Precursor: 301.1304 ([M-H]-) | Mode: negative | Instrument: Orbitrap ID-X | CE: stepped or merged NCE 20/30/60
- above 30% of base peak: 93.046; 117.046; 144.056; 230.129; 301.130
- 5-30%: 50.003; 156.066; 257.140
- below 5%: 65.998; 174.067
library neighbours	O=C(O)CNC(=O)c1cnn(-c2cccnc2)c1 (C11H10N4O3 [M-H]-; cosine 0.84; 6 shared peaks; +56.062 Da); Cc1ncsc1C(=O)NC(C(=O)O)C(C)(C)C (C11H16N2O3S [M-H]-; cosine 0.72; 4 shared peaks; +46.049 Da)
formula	C15H18N4O3
rdbe	9
name	(2S,3S)-3-methyl-2-{[1-(pyridin-3-yl)-1H-pyrazol-4-yl]formamido}pentanoic acid
smiles	CCC(C)C(NC(=O)c1cnn(-c2cccnc2)c1)C(=O)O
